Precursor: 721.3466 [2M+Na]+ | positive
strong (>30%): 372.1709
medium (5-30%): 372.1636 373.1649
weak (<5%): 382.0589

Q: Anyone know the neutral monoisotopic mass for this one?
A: 349.1790
Q: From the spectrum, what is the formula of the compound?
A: C21H23N3O2
Q: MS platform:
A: Bruker timsTOF Pro 2
Q: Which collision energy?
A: 20 eV
Q: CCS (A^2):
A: 268.1
